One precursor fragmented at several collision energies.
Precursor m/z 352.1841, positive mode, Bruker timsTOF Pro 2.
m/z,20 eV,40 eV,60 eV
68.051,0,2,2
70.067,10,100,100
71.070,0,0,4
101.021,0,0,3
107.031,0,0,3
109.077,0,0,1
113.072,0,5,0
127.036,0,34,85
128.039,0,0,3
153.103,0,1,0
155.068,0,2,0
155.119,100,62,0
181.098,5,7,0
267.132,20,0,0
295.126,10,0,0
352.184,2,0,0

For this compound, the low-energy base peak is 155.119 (C8H15N2O+) and the high-energy base peak is 70.067 (C4H8N+).
PRECURSOR_TYPE:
[M+H]+
Formula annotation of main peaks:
267.132 C14H17F2N2O+, 155.119 C8H15N2O+, 127.036 C7H5F2+, 70.067 C4H8N+
Predicted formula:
C18H23F2N3O2
Annotation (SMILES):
C(=O)(NC1CC1)C1CCCN1C(=O)NC(CC)c1cc(F)ccc1F
